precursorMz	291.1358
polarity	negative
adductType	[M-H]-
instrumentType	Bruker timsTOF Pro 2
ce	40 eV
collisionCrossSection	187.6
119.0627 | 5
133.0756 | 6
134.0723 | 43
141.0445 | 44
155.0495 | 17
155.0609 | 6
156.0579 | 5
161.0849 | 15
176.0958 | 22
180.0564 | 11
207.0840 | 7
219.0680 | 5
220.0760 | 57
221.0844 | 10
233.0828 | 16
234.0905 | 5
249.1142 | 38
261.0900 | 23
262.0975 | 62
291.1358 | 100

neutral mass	292.1436
formula	C16H16N6
groups	aniline nitrogen, benzene ring, indole, pyrimidine
smiles	CCCc1cc(Nc2ccc3[nH]ccc3c2)n2ncnc2n1
